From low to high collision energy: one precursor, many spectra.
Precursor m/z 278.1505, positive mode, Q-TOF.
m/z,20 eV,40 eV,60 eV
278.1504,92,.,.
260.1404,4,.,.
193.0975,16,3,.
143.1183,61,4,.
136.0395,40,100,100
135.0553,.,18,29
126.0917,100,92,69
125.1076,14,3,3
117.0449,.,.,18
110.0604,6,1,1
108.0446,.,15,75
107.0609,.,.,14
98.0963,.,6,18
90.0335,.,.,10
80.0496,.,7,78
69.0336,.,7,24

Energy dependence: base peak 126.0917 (C7H12NO+) at low CE -> 136.0395 (C7H6NO2+) at high CE.
1. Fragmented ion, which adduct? [M+H]+
2. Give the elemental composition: C14H19N3O3
3. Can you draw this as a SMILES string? Cc1ccc(C(=O)NC(C)CN2CCCC2=O)c(=O)[nH]1
4. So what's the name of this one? 6-methyl-2-oxo-N-[1-(2-oxopyrrolidin-1-yl)propan-2-yl]-1,2-dihydropyridine-3-carboxamide
